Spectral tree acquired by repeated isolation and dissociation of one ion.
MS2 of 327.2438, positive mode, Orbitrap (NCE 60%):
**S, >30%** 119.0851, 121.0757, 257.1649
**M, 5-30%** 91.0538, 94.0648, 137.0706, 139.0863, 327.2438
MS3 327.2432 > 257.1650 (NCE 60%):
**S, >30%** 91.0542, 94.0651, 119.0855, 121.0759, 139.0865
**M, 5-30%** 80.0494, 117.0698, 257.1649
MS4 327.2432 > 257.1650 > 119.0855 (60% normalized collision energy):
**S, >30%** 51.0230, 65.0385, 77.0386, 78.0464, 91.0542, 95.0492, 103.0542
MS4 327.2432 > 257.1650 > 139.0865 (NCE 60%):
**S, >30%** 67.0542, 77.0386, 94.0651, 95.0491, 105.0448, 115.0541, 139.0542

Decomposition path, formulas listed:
C21H31N2O+ -(C5H10)-> C16H21N2O+ -(C7H10N2O)-> C9H11+
C21H31N2O+ -(C5H10)-> C16H21N2O+ -(C9H10)-> C7H11N2O+
Precursor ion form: [M+H]+
Empirical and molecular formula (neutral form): C21H30N2O
Molecule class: Organooxygen compounds / Ethers
Proposed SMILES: c1(Oc2c(C)cc(C)cc2C)nc(C)cc(NC(CC)CC)c1C
